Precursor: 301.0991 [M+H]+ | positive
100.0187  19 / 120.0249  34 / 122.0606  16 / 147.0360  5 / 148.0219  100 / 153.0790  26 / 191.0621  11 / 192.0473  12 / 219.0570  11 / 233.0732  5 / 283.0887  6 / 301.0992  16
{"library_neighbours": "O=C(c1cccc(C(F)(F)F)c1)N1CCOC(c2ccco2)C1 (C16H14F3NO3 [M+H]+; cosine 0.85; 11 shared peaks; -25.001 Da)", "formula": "C16H13FN2O3", "smiles": "N#Cc1c(F)cccc1C(=O)N1CCOC(c2ccco2)C1", "name": "2-fluoro-6-[2-(furan-2-yl)morpholine-4-carbonyl]benzonitrile", "instrument": "Bruker timsTOF Pro 2", "collision_energy": "stepped 20/40/60 eV", "ccs": "163.2"}
